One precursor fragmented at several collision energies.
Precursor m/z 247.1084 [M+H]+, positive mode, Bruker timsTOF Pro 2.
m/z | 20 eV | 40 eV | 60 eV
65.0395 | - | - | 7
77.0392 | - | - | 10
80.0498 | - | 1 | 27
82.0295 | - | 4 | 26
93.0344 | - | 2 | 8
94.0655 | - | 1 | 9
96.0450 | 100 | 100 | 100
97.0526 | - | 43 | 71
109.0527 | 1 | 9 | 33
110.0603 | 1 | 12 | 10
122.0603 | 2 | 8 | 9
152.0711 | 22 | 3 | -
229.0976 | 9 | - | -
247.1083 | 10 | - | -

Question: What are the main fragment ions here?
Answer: 152.0711 C8H10NO2+, 110.0603 C6H8NO+, 109.0527 C6H7NO+, 97.0526 C5H7NO+, 96.0450 C5H6NO+, 82.0295 C4H4NO+, 80.0498 C5H6N+, 77.0392 C6H5+
Question: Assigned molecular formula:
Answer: C13H14N2O3
Question: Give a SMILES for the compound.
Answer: CC(=O)Nc1ccc(OCc2ncc(C)o2)cc1
